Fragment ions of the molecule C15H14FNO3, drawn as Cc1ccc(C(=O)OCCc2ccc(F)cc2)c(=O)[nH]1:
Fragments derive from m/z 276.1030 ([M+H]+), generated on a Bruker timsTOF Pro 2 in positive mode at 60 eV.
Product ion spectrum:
+++ [30-100%] | 103.054 / 77.039
++ [5-30%] | 136.040 / 123.060 / 108.045 / 102.046 / 101.039 / 97.044 / 95.029 / 80.050 / 75.023
+ [0-5%] | 121.044 / 74.016
CCS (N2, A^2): 160.0
